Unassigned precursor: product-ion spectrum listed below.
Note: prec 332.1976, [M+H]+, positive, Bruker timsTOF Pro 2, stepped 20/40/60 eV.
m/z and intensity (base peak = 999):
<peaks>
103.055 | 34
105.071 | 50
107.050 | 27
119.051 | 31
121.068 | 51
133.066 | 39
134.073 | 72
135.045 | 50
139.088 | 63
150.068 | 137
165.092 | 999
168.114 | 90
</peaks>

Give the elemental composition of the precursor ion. C18H26N3O3+
Which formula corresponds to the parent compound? C18H25N3O3
From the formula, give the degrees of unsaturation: 8
Contained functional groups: methoxy, secondary amine, benzene ring, imidazole
Chemical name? [1-(3,4-dimethoxyphenyl)ethyl]({[(2R,3S)-2-(1H-imidazol-2-yl)oxolan-3-yl]methyl})amine
Please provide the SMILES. COc1ccc(C(C)NCC2CCOC2c2ncc[nH]2)cc1OC
